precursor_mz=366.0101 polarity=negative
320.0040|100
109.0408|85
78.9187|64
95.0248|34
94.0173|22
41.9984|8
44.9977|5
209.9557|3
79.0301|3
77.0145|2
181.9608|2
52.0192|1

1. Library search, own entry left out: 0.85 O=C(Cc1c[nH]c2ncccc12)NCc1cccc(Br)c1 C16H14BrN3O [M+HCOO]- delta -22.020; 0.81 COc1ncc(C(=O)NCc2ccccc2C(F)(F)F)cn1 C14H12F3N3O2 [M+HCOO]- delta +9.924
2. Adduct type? [M+HCOO]-
3. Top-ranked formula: C13H12BrN3O2
4. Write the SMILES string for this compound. COc1ncc(C(=O)NCc2cccc(Br)c2)cn1
5. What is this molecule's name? N-[(3-BROMOPHENYL)METHYL]-2-METHOXYPYRIMIDINE-5-CARBOXAMIDE
6. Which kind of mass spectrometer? Orbitrap ID-X, MSn scans merged into one pseudo-MS2
7. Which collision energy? merged NCE 15/20/40/60
